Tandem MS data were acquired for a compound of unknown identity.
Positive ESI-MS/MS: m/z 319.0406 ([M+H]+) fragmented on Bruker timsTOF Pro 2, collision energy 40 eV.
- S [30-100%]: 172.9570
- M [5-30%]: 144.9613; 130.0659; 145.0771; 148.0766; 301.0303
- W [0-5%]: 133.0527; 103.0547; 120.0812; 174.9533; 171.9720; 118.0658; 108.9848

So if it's [M+H]+, the molecule itself is 319.0406 - 1.0073 = 318.0333 Da.
Of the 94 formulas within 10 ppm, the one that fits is C16H12Cl2N2O (+2.1 ppm, RDBE 11).
Going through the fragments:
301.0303 C16H11Cl2N2+, loss of water (H2O)
172.9570 C7H3Cl2O+, loss of C9H10N2
145.0771 C9H9N2+, loss of C7H4Cl2O
144.9613 C6H3Cl2+, loss of C10H10N2O
130.0659 C9H8N+, loss of C7H5Cl2NO
Taken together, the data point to 2,5-dichloro-N-(2-methyl-1H-indol-5-yl)benzamide (C16H12Cl2N2O; Cc1cc2cc(NC(=O)c3cc(Cl)ccc3Cl)ccc2[nH]1).
